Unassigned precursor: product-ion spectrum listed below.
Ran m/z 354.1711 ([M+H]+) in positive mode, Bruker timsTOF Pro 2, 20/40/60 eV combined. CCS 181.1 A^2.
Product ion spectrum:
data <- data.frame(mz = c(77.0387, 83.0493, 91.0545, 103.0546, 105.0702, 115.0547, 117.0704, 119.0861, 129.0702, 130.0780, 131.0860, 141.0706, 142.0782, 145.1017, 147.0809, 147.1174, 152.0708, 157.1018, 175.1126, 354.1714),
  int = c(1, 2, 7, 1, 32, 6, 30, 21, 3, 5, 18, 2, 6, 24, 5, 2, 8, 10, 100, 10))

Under [M+H]+, neutral M equals 354.1711 - 1.0073 = 353.1638 Da.
For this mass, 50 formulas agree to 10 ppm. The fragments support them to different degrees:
C18H24FNO5 -0.1 ppm, 100%
C14H23N7O2S +1.2 ppm, 100%
C21H23NO4 +3.2 ppm, 100%
Tie-break: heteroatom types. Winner C21H23NO4 (+3.2 ppm, RDBE 11); runner-up C18H24FNO5 needs more element kinds.
Annotated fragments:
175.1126 C12H15O+, loss of C9H9NO3
145.1017 C11H13+, loss of C10H11NO4
119.0861 C9H11+, loss of C12H13NO4
117.0704 C9H9+, loss of C12H15NO4
105.0702 C8H9+, loss of C13H15NO4
Possible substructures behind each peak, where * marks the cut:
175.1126 *C1(c2ccc(C)cc2)CCOCC1
Solution: N-(2,3-dihydro-1,4-benzodioxin-5-yl)-4-(4-methylphenyl)oxane-4-carboxamide (C21H23NO4), SMILES Cc1ccc(C2(C(=O)Nc3cccc4c3OCCO4)CCOCC2)cc1.
